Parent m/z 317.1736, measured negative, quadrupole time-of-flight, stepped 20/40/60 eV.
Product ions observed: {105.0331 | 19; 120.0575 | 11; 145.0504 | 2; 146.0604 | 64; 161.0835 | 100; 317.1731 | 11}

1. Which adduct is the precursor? [M-H]-
2. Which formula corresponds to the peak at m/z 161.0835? C8H9N4-
3. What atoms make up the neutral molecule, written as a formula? C15H22N6O2
4. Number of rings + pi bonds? 8
5. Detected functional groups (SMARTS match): tertiary amine, urea, pyridine, morpholine, pyrazole
6. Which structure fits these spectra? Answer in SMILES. O=C(NCCN1CCOCC1)Nc1cnc2c(c1)c(C)nn2C
